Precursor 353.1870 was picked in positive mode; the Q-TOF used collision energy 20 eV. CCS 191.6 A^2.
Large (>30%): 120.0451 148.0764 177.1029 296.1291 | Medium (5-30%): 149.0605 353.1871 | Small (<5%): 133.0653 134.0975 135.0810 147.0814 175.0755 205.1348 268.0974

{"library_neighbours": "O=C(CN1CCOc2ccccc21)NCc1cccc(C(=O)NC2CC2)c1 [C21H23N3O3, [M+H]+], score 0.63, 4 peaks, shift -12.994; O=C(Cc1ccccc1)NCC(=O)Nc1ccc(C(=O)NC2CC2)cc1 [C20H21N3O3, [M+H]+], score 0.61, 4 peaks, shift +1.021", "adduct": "[M+H]+", "neutral_mass": "352.1787", "candidate_formulas": "C20H29ClO3 (-2.3 ppm), C21H24N2O3 (+2.9 ppm), C16H25ClN6O (+5.4 ppm), C11H25ClF4N6 (+9.1 ppm); 48 CHNOPSFCl formulas within 10 ppm", "formula": "C21H24N2O3", "smiles": "C(CC(=O)Nc1cccc(C(=O)NC2CC2)c1)c1ccccc1OCC"}
